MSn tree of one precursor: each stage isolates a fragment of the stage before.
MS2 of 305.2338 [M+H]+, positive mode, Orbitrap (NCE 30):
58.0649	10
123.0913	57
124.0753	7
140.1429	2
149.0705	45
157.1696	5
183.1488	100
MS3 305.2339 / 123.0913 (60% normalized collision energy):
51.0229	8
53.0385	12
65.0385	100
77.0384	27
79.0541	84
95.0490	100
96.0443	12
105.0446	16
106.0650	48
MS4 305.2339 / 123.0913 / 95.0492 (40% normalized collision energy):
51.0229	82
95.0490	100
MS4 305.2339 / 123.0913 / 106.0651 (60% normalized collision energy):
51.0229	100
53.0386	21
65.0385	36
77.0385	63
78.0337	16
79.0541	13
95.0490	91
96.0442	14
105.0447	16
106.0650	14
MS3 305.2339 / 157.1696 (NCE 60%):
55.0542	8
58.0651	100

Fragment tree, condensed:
C17H29N4O+, minus C10H18N2O gives C7H11N2+, minus H3N gives C7H8N+
C17H29N4O+, minus C8H8N2O gives C9H21N2+
What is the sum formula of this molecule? C17H28N4O. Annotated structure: CC1(C)CC(NC(=O)NCc2ncccc2C)CC(C)(C)N1.
